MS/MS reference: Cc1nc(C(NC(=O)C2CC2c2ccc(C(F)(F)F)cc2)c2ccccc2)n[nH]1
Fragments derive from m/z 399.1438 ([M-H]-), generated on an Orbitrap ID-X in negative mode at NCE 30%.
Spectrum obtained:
mz:228.064 int:100
mz:82.041 int:6
mz:41.998 int:27
